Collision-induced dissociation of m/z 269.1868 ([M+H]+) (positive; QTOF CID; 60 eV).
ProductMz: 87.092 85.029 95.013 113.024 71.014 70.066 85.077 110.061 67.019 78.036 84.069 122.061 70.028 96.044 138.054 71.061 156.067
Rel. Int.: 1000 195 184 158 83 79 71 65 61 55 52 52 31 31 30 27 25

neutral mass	268.1787
formula	C14H24N2O3
smiles	CCC(C)(C)N1CCN(C(=O)C2CC2C(=O)O)CC1
